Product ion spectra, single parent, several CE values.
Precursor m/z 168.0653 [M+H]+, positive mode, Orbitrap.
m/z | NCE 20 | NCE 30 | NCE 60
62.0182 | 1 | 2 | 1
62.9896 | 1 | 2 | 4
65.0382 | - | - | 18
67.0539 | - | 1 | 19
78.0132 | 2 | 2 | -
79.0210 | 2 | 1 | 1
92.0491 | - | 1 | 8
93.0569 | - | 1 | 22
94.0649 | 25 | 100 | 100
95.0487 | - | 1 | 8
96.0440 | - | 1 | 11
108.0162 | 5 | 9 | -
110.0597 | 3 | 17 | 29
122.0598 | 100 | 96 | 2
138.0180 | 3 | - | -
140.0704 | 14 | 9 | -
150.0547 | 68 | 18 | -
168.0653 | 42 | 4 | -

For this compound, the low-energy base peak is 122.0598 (C7H8NO+) and the high-energy base peak is 94.0649 (C6H8N+).
{"fragments": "150.0547 C8H8NO2+; 140.0704 C7H10NO2+; 122.0598 C7H8NO+; 110.0597 C6H8NO+; 96.0440 C5H6NO+; 94.0649 C6H8N+; 93.0569 C6H7N+", "formula": "C8H9NO3", "smiles": "O=C(O)Cn1ccc(C)cc1=O"}
